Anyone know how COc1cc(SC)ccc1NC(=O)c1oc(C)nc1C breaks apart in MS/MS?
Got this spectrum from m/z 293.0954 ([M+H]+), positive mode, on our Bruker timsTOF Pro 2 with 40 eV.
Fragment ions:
98.0604(100) C5H8NO+|195.0350(72) C9H9NO2S+|236.0621(36) C11H12N2O2S+|97.0528(21) C5H7NO+|124.0324(20)|
187.0627(18)|139.0454(15) C7H9NS+|219.0351(15)|148.0398(14) C8H6NO2+|155.0397(12) C7H9NOS+|
158.0603(12)|130.0656(11)|162.0552(11)|180.0120(11) C8H6NO2S+|96.0449(10) C5H6NO+|
166.0322(10) C8H8NOS+|93.0579(9) C6H7N+|159.0674(8)|221.0387(8)|167.0404(8) C8H9NOS+
